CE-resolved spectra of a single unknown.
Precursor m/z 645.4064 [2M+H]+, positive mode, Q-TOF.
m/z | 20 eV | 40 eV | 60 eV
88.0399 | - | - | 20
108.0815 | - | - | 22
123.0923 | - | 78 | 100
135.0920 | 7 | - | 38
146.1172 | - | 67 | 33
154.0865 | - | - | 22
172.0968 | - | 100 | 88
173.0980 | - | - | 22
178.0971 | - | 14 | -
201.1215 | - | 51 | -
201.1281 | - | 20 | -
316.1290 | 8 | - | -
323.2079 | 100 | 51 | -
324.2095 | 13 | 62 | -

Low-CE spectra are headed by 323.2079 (C16H27N4O3+); high-CE spectra are headed by 123.0923 (C7H11N2+).
Fragmentation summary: 323.2079 C16H27N4O3+, 178.0971 C9H12N3O+, 172.0968 C8H14NO3+, 154.0865 C8H12NO2+, 146.1172 C7H16NO2+, 135.0920 C8H11N2+, 123.0923 C7H11N2+, 108.0815 C7H10N+. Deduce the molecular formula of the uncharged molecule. C16H26N4O3. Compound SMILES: COC1CN(C(=O)NCc2c(C3CC3)cnn2C)C(C)(CO)C1.
